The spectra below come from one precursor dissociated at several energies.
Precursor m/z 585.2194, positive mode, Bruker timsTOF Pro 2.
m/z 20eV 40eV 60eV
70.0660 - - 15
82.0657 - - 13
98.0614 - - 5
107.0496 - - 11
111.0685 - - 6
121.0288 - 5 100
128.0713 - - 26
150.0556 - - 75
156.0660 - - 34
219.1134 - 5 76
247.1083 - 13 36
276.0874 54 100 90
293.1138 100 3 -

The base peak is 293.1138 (C14H17N2O5+) when the collision energy is low and 121.0288 (C7H5O2+) when it is high.
{"adduct": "[2M+H]+", "fragments": "293.1138 C14H17N2O5+, 276.0874 C14H14NO5+, 247.1083 C13H15N2O3+, 219.1134 C12H15N2O2+, 156.0660 C7H10NO3+, 150.0556 C8H8NO2+, 128.0713 C6H10NO2+, 121.0288 C7H5O2+", "formula": "C14H16N2O5", "smiles": "NC(=O)c1ccc(OCC(=O)N2CCCC2C(=O)O)cc1"}
